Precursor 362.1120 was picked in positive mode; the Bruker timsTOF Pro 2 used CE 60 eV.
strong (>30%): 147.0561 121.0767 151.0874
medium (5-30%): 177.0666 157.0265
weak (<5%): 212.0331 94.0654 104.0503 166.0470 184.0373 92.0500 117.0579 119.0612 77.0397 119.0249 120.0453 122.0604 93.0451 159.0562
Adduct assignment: [M+H]+. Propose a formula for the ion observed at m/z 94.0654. C6H8N+. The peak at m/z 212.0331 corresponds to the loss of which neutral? C8H10N2O. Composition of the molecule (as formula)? C18H14F3N3O2. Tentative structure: O=C(Nc1cnc2c(c1)COCC2)c1cc2ccc(C(F)(F)F)cc2[nH]1. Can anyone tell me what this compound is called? N-{5H,7H,8H-pyrano[4,3-b]pyridin-3-yl}-6-(trifluoromethyl)-1H-indole-2-carboxamide.
